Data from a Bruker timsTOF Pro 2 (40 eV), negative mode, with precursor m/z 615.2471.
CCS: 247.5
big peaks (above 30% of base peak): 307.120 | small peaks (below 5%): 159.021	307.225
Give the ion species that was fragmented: [2M-H]-. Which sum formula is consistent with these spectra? C17H16N4O2. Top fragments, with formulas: 307.120 C17H15N4O2-. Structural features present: amide; phenol; nitrile; benzene ring; pyridine; pyrrolidine. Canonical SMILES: N#Cc1ccc(O)c(NC(=O)c2ccc(N3CCCC3)nc2)c1. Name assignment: N-(5-cyano-2-hydroxyphenyl)-6-(pyrrolidin-1-yl)pyridine-3-carboxamide.
